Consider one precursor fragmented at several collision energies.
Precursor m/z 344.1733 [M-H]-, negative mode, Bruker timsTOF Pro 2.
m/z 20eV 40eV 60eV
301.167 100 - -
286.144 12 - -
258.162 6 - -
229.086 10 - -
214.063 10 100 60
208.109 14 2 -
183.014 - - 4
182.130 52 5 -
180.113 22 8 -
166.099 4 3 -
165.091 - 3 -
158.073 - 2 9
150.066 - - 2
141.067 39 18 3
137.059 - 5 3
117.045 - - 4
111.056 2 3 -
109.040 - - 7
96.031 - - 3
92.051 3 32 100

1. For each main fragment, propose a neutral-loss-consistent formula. 301.167 C16H21N4O2-; 214.063 C11H8N3O2-; 208.109 C10H14N3O2-; 182.130 C9H16N3O-; 180.113 C9H14N3O-; 141.067 C6H9N2O2-
2. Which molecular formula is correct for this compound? C17H23N5O3
3. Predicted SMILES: Cc1c(NC(=O)C(NC(N)=O)C(C)C)c(=O)n(-c2ccccc2)n1C
4. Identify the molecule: (2S)-2-(carbamoylamino)-N-(1,5-dimethyl-3-oxo-2-phenyl-2,3-dihydro-1H-pyrazol-4-yl)-3-methylbutanamide
